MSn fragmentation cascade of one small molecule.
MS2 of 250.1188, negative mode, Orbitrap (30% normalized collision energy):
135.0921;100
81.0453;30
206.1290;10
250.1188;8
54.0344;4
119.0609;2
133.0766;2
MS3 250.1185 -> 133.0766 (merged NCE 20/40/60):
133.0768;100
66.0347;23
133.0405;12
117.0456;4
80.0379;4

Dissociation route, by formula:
C12H16N3O3- -(C4H7NO3)-> C8H9N2-
ADDUCT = [M-H]-
FORMULA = C12H17N3O3
SMILES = C1CC(=O)N(CC)C(c2ccnn2C)C1C(=O)O
NAME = rac-(2R,3R)-1-ethyl-2-(1-methyl-1H-pyrazol-5-yl)-6-oxopiperidine-3-carboxylic acid
